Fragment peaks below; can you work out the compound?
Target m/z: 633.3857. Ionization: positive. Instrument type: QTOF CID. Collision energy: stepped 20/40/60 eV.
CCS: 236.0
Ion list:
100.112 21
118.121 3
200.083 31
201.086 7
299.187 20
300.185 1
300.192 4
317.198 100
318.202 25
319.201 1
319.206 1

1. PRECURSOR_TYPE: [2M+H]+
2. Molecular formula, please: C17H24N4O2
3. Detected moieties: alcohol, urea, benzene ring, imidazole
4. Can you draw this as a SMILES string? CCN(CC(C)(C)O)C(=O)NCc1cccc(-n2ccnc2)c1
